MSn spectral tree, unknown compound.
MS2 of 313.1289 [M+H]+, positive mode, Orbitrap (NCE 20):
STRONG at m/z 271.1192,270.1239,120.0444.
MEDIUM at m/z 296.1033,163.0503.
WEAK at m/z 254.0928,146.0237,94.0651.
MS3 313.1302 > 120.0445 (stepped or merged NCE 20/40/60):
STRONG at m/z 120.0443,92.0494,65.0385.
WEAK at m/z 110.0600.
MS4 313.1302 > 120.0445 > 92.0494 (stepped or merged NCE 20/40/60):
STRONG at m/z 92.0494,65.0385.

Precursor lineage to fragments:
C16H17N4O3+ -(C9H11N3O2)-> C7H6NO+ -(CO)-> C6H6N+
1. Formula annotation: C16H16N4O3
2. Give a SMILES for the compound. c1cc(NC(=O)c2ccc(NC(N)=O)cc2)ccc1NC(C)=O
